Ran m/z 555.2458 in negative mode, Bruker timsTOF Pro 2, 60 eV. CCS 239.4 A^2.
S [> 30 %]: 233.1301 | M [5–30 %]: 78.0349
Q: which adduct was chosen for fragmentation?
[2M-H]-
Anyone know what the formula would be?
C14H18N2O4
Parent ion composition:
C28H35N4O8-
Peak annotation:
233.1301 C13H17N2O2-, 78.0349 C5H4N-
Resolved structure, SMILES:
CC1(C)CC(NC(=O)c2cccc(C(=O)O)n2)CCO1
Compound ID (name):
6-[(2,2-dimethyloxan-4-yl)carbamoyl]pyridine-2-carboxylic acid
